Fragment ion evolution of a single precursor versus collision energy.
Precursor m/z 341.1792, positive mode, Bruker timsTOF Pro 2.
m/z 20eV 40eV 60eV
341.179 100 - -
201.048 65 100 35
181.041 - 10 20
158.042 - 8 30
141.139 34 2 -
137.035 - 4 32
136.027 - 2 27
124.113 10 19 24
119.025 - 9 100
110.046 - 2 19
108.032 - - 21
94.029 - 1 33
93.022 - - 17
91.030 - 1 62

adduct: [M+H]+
fragments: 201.048 C8H7F2N2O2+; 181.041 C8H6FN2O2+; 158.042 C7H6F2NO+; 141.139 C8H17N2+; 137.035 C6H5N2O2+; 136.027 C6H4N2O2+; 124.113 C8H14N+; 110.046 C5H6N2O+
formula: C16H22F2N4O2
smiles: O=C(Nc1cccc(OCC(F)F)n1)NC1CCN(C2CC2)CC1
